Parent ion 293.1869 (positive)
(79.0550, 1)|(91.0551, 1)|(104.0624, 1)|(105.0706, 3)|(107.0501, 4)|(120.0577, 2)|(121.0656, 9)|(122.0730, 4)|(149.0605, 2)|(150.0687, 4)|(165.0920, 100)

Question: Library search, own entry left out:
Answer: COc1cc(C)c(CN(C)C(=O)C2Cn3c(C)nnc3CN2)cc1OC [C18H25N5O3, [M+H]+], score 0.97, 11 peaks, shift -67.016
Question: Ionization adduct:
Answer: [M+H]+
Question: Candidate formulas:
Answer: C13H25FN2O4 (-0.7 ppm), C16H24N2O3 (+3.2 ppm), C14H21FN6 (-5.3 ppm), C16H24F4 (-6.1 ppm); 14 CHNOPSFCl formulas within 10 ppm
Question: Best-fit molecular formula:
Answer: C16H24N2O3
Question: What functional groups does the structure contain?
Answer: amide, methoxy, secondary amine, benzene ring, pyrrolidine
Question: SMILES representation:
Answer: COc1cc(C)c(CN(C)C(=O)C2CCNC2)cc1OC
Question: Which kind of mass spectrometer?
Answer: Bruker timsTOF Pro 2
Question: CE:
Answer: 40 eV
Question: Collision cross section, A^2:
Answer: 175.2
